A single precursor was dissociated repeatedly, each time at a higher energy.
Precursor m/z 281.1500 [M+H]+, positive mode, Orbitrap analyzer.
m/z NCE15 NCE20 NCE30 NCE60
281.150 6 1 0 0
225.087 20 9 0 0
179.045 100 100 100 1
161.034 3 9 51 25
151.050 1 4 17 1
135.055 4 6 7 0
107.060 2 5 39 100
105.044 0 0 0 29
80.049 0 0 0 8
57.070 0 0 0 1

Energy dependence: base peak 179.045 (C8H7N2O3+) at low CE -> 107.060 (C6H7N2+) at high CE.
FRAGMENTS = 225.087 C10H13N2O4+; 179.045 C8H7N2O3+; 161.034 C8H5N2O2+; 151.050 C7H7N2O2+; 107.060 C6H7N2+; 105.044 C6H5N2+
FORMULA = C14H20N2O4
SMILES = CCOC(=O)C(NC(=O)OC(C)(C)C)c1ccncc1
